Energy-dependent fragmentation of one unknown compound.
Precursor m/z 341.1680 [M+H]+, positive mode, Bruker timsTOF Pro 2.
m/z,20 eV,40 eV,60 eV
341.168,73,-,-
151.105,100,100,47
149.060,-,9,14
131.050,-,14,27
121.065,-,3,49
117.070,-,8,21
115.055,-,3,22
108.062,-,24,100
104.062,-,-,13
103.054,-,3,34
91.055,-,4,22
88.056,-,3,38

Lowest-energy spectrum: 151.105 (C6H13F2N2+) on top. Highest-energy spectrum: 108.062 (C4H8F2N+) on top.
{"fragments": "151.105 C6H13F2N2+, 149.060 C9H9O2+, 121.065 C8H9O+, 117.070 C9H9+, 115.055 C9H7+, 108.062 C4H8F2N+, 104.062 C8H8+, 103.054 C8H7+", "formula": "C17H22F2N2O3", "smiles": "C1CN(CC(F)F)CCN1C(=O)CCc1ccc(C(=O)OC)cc1", "name": "methyl 4-{3-[4-(2,2-difluoroethyl)piperazin-1-yl]-3-oxopropyl}benzoate"}
